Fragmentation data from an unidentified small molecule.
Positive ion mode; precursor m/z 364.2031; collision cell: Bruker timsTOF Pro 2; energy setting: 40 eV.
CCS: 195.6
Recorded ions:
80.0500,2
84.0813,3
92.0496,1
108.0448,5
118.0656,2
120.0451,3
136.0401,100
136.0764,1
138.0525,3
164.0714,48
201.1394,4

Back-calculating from [M+H]+, 364.2031 - 1.0073 yields a neutral mass of 363.1958 Da.
Against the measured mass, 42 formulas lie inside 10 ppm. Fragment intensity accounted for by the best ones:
C19H26FN3O3 0.0 ppm, 98%
C22H25N3O2 +3.2 ppm, 98%
C12H23F2N9O2 +4.3 ppm, 98%
C19H29N3O2S -6.1 ppm, 98%
Rather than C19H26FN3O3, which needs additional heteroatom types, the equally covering C22H25N3O2 is selected (+3.2 ppm, RDBE 12).
Subformula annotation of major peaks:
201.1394 C13H17N2+, loss of C9H9NO2
164.0714 C9H10NO2+, loss of C13H16N2
136.0401 C7H6NO2+, loss of C15H20N2
108.0448 C6H6NO+, loss of C16H20N2O
Explained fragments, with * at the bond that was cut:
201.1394 *N1CCC(c2c[nH]c3ccccc23)CC1
164.0714 *C(=O)c1ccc(C)nc1OCC
136.0401 *Oc1nc(C)ccc1C(*)=O
108.0448 *Oc1nc(C)ccc1*
This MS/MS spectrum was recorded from CCOc1nc(C)ccc1C(=O)N1CCC(c2c[nH]c3ccccc23)CC1, which has the formula C22H25N3O2.
